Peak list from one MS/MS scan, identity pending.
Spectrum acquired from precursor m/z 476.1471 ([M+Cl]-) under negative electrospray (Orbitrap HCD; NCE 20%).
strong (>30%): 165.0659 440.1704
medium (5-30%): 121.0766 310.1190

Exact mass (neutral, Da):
441.1776
Determine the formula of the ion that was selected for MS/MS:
C23H22ClF3N5O-
Exercise: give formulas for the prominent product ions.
440.1704 C23H21F3N5O-
Note: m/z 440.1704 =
C23H21F3N5O-
What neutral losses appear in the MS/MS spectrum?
ClH (hydrogen chloride) to 440.1704
Which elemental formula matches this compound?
C23H22F3N5O
From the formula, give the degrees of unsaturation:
14
Structural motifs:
amide, tertiary amine, benzene ring, piperazine, trifluoromethyl
Report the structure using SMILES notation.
CN1CCN(c2ccc(-c3cccc(NC(=O)c4ccc(C(F)(F)F)cc4)c3)nn2)CC1
